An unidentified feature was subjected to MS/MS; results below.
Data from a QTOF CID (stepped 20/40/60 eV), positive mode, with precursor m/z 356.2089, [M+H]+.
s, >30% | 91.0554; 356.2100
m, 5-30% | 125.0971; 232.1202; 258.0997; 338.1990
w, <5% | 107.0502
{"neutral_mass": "355.2008", "precursor_ion": "C19H26N5O2+", "fragments": "338.1990 C19H24N5O+, 258.0997 C12H12N5O2+, 232.1202 C11H14N5O+, 125.0971 C8H13O+, 91.0554 C7H7+", "neutral_losses": "H2O (water) to 338.1990", "diagnostic_ions": "91.0554 = benzyl/tropylium", "formula": "C19H25N5O2", "rdbe": "10", "groups": "amide; benzene ring", "smiles": "n1(CC(=O)NCc2ccccc2)cnc(NC(=O)C2C(C)(C)C2(C)C)n1"}
